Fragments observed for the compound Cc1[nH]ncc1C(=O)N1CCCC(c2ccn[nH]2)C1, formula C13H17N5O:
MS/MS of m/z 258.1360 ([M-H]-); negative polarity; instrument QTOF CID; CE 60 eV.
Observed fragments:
[80.0367:7]
[81.0461:100]
[93.0466:20]
[148.0868:10]
[150.1030:21]
